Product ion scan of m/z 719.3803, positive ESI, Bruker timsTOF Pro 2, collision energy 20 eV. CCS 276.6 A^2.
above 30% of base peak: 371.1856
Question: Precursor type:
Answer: [2M+Na]+
Question: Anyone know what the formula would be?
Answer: C21H24N4O
Question: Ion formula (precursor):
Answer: C42H48N8NaO2+
